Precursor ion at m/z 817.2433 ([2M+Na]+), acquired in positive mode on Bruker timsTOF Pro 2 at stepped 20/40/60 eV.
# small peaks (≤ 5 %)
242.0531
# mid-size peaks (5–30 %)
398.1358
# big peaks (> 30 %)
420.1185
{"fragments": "242.0531 C10H9N3NaO3+", "formula": "C20H19N3O6", "rdbe": "13", "groups": "carboxylic acid; amide; methoxy; benzene ring; pyrimidine", "smiles": "COc1cccc(C(CC(=O)O)NC(=O)Cn2c(=O)[nH]c3ccccc3c2=O)c1"}
